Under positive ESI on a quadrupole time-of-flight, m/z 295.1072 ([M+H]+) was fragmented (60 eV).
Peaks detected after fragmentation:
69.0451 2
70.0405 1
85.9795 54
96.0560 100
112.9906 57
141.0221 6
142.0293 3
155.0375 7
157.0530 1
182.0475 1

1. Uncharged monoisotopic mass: 294.0996
2. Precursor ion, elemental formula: C12H16ClN6O+
3. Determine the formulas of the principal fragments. 155.0375 C7H8ClN2+, 112.9906 C4H2ClN2+, 96.0560 C4H6N3+
4. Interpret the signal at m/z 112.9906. C4H2ClN2+
5. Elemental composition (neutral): C12H15ClN6O
6. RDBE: 8
7. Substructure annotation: amide; pyrimidine; aryl chloride
8. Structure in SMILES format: C(=O)(NC(C)c1nc[nH]n1)c1nc(C(C)C)ncc1Cl
